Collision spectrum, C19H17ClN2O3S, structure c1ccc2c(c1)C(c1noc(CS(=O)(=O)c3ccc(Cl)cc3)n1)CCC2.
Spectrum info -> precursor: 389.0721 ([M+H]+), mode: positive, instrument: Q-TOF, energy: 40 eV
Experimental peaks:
M/Z,Relative
131.0859,100
172.0998,33
171.0923,23
156.0812,21
129.0702,20
145.0764,18
91.0549,18
111.0003,8
CCS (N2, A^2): 191.2
